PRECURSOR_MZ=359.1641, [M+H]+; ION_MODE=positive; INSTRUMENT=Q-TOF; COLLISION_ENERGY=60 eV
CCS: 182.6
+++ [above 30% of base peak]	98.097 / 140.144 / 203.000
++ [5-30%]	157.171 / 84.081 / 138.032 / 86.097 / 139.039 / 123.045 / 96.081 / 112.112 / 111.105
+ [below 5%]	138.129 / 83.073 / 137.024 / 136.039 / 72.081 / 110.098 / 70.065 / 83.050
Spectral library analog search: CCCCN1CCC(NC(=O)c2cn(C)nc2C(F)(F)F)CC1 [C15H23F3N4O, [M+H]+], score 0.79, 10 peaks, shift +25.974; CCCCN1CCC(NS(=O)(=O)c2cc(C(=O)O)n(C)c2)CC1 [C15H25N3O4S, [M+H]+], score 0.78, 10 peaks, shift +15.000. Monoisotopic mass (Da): 358.1562. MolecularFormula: C16H26N2O5S. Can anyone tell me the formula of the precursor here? C16H27N2O5S+. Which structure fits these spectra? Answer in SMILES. CCCCN1CCC(NS(=O)(=O)c2c(C)oc(C)c2C(=O)O)CC1.
